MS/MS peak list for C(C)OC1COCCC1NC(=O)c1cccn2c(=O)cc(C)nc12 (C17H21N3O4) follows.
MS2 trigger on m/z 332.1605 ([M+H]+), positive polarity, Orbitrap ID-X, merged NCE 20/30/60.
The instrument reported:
tall	83.0491 [C5H7O+] 332.1608 [C17H22N3O4+] 286.1189 [C15H16N3O3+] 131.0604 [C8H7N2+]
medium	55.0543 [C4H7+] 205.0610 187.0504 [C10H7N2O2+] 204.0770 [C10H10N3O2+] 186.0664 [C10H8N3O+] 163.0504 144.0558 [C8H6N3+] 90.0338 108.0444 [C6H6NO+]
short	71.0491 [C4H7O+] 146.0238 85.0648 [C5H9O+]
